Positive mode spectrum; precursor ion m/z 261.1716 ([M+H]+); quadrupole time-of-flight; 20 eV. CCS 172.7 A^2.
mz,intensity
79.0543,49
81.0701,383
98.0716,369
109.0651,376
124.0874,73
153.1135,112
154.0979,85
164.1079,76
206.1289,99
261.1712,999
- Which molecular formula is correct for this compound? C14H20N4O
- What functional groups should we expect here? amide
- Propose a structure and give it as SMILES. Cc1nc(C)n(C2CN(C(=O)C3CC3C3CC3)C2)n1
